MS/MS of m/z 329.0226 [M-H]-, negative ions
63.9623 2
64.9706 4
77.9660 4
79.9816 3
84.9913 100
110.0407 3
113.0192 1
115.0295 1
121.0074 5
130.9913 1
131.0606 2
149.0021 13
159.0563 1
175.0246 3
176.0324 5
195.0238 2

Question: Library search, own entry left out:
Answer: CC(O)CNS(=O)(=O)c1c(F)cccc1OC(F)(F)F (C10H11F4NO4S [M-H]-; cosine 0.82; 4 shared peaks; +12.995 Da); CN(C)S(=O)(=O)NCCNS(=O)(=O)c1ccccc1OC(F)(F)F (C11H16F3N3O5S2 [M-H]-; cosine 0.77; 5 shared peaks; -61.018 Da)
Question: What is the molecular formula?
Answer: C10H10F4N2O4S
Question: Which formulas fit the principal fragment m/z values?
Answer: 149.0021 C6HF4-, 121.0074 C2H5N2O2S-, 84.9913 CF3O-, 77.9660 NO2S-, 64.9706 HO2S-
Question: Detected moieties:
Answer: amide, sulfonamide, benzene ring, trifluoromethyl, aryl fluoride
Question: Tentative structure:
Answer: CC(NS(=O)(=O)c1c(F)cccc1OC(F)(F)F)C(N)=O
Question: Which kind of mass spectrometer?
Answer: Bruker timsTOF Pro 2
Question: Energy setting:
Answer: 40 eV
Question: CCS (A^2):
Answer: 157.8
